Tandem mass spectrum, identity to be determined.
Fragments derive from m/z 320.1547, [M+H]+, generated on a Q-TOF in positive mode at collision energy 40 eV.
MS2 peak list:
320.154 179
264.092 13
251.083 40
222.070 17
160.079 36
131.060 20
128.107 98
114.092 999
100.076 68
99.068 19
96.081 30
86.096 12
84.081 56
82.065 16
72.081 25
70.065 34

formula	C15H21N5OS
rdbe	8
name	2-methyl-4-(2-{[1-(4-methylphenyl)-1H-1,2,3,4-tetrazol-5-yl]sulfanyl}ethyl)morpholine
smiles	Cc1ccc(-n2nnnc2SCCN2CCOC(C)C2)cc1
